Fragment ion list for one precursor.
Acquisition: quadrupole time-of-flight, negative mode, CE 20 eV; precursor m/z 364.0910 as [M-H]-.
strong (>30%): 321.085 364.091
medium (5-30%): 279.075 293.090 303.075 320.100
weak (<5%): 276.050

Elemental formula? C17H14F3N3O3
Propose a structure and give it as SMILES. O=C1NCCN(C(=O)c2ncccc2O)C1c1ccc(C(F)(F)F)cc1
